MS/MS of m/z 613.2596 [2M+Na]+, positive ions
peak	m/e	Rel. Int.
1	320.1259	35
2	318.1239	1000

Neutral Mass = 295.1354
Formula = C14H21N3O2S
Instrument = Bruker timsTOF Pro 2
Collision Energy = 20 eV
Ccs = 256.3
